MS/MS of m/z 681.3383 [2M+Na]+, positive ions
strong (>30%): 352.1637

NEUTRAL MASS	329.1739
FORMULA	C18H23N3O3
FRAGMENTS	352.1637 C18H23N3NaO3+
INSTRUMENT	Bruker timsTOF Pro 2
COLLISION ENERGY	20 eV
CCS	261.6
